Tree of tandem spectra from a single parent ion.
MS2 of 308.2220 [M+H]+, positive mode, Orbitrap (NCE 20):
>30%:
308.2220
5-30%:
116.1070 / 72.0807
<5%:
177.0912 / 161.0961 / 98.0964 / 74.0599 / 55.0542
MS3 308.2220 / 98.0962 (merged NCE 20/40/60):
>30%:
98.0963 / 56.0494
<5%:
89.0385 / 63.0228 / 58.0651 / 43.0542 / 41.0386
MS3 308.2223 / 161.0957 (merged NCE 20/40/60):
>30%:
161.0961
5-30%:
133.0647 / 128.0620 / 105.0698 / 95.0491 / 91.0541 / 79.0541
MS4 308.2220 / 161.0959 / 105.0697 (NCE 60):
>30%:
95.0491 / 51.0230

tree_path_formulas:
C18H30NO3+, minus C12H18O3 gives C6H12N+
C18H30NO3+, minus C7H17NO2 gives C11H13O+, minus C3H4O gives C8H9+
1. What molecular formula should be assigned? C18H29NO3
2. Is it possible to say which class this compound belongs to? Benzenoids > Phenols > Tyrosols and derivatives
3. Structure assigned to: Levobetaxolol
4. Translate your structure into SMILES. CC(C)NCC(O)COc1ccc(CCOCC2CC2)cc1
